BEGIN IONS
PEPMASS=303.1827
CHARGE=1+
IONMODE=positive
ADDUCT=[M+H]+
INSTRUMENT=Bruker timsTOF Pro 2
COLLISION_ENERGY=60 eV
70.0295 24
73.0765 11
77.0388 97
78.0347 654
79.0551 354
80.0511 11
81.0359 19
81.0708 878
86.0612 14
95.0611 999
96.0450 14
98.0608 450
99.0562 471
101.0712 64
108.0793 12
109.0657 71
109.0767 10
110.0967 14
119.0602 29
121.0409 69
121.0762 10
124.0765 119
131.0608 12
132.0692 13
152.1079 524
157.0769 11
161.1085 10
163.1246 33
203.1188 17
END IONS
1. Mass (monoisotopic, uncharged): 302.1743
2. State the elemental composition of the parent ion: C16H23N4O2+
3. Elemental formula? C16H22N4O2
4. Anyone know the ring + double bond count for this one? 8
5. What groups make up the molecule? amide; lactam; aniline nitrogen; pyridine; piperazine
6. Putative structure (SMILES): O=C1CN(C(=O)C2CCC(Nc3ccccn3)CC2)CCN1
